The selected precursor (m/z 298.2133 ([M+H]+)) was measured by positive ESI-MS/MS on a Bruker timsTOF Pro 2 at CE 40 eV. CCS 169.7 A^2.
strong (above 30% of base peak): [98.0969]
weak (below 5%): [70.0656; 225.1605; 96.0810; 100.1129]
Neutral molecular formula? C15H27N3O3. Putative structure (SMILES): CCN(CC(=O)N1CCCC(O)(CC(=O)NC)C1)C1CC1.
